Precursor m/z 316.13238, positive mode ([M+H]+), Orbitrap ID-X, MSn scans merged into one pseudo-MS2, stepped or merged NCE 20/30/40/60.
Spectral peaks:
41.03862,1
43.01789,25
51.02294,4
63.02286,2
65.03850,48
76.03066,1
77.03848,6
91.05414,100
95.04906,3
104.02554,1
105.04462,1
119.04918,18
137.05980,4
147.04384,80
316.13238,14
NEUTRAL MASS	315.1259
PRECURSOR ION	C21H18NO2+
FRAGMENTS	147.04384 C9H7O2+, 119.04918 C8H7O+, 91.05414 C7H7+, 77.03848 C6H5+, 43.01789 C2H3O+
DIAGNOSTIC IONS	77.03848 = phenyl
FORMULA	C21H17NO2
RDBE	14
GROUPS	amide, ketone, benzene ring
SMILES	CC(=O)c1ccc(C(=O)Nc2ccccc2-c2ccccc2)cc1
